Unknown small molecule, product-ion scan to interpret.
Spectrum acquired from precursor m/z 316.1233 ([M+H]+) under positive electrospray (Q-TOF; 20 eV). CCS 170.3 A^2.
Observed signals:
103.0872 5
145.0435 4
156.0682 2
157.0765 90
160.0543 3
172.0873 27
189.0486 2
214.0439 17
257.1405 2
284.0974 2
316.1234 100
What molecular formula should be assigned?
C15H17N5OS
Write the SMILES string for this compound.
COCCc1nsc(NCc2ccccc2-c2ncc[nH]2)n1
